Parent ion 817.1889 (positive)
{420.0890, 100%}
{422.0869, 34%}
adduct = [2M+Na]+
formula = C21H17ClFN3O2
instrument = Bruker timsTOF Pro 2
collision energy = 20 eV
ccs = 280.4
